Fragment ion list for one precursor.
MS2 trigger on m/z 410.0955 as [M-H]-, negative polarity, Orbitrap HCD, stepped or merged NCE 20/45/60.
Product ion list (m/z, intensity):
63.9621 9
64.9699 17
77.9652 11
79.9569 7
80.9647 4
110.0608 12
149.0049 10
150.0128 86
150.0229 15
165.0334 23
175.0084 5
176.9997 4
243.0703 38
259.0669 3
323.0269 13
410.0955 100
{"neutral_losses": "C4H9NO (morpholine) to 323.0269", "formula": "C16H21N5O4S2", "groups": "amide; sulfonamide; benzene ring; piperidine; morpholine", "name": "N-(2,1,3-BENZOTHIADIAZOL-4-YL)-1-(MORPHOLINE-4-SULFONYL)PIPERIDINE-4-CARBOXAMIDE", "smiles": "O=C(Nc1cccc2nsnc12)C1CCN(S(=O)(=O)N2CCOCC2)CC1"}
